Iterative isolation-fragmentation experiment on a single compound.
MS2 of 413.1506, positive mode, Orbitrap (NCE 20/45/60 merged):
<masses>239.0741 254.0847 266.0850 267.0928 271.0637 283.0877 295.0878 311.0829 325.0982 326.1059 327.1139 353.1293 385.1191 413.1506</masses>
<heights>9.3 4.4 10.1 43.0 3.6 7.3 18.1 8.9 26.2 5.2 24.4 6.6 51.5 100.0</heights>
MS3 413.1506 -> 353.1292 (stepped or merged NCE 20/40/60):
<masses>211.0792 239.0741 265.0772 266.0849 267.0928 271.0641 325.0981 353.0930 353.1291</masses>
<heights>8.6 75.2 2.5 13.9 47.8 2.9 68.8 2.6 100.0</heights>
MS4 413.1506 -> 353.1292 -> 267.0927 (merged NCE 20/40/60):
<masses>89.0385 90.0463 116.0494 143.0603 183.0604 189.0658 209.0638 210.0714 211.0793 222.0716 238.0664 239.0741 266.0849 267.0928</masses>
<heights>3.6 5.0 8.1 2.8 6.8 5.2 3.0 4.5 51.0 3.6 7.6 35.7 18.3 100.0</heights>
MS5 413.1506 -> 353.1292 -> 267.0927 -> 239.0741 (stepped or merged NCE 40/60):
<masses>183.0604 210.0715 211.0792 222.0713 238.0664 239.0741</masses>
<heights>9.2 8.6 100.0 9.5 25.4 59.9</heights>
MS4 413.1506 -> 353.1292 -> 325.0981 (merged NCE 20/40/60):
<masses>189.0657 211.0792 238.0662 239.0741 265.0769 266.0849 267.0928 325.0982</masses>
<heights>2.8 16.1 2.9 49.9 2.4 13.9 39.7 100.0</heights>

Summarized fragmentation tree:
C22H22FN2O5+ -(C2H4O2)-> C20H18FN2O3+ -(C4H6O2)-> C16H12FN2O+ -(CH2N)-> C15H10FNO+
C22H22FN2O5+ -(C2H4O2)-> C20H18FN2O3+ -(C2H4)-> C18H14FN2O3+
adduct	[M+H]+
formula	C22H21FN2O5
name	ETHYL 2-{[2-(4-FLUOROPHENYL)-6-(2-METHOXYACETAMIDO)QUINOLIN-4-YL]OXY}ACETATE
smiles	O=C(COc1cc(-c2ccc(F)cc2)nc2ccc(NC(=O)COC)cc12)OCC
